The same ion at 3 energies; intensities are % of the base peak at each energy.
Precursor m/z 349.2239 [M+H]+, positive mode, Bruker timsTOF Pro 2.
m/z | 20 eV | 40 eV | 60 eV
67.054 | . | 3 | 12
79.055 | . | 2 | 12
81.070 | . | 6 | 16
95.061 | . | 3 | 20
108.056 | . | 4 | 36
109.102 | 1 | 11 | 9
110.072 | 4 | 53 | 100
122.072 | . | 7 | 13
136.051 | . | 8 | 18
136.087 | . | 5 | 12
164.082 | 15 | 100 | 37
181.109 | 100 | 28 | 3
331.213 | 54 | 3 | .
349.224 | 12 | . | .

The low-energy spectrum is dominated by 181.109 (C8H13N4O+), the high-energy spectrum by 110.072 (C5H8N3+).
Write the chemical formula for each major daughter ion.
331.213 C18H27N4O2+; 181.109 C8H13N4O+; 164.082 C8H10N3O+; 136.087 C7H10N3+; 136.051 C6H6N3O+; 122.072 C6H8N3+; 110.072 C5H8N3+; 109.102 C8H13+
Identify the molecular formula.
C18H28N4O3
Molecular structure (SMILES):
CC(C)C1CC(CC(=O)NC2CCN(c3cnn(C)c3)C2=O)CCO1
